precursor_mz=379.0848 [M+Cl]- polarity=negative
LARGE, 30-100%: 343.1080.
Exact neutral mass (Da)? 344.1152. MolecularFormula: C16H17ClN6O. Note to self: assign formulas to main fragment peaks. 343.1080 C16H16ClN6O-. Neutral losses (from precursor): ClH (hydrogen chloride) to 343.1080. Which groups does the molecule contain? amide; benzene ring; pyrazole; aryl chloride. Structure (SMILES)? Cc1nn(C)cc1C(=O)NCCc1nc(-c2ccc(Cl)cc2)n[nH]1. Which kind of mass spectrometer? Orbitrap ID-X. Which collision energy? NCE 20.
